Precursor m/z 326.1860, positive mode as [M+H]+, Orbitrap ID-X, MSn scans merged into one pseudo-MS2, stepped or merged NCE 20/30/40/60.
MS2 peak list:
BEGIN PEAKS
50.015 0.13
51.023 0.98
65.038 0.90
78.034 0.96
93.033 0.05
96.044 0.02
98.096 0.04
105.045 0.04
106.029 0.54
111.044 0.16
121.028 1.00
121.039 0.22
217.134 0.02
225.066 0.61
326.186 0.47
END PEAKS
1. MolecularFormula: C19H23N3O2
2. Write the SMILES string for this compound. CCCN(CCC)C(=O)c1ccc(NC(=O)c2ccncc2)cc1
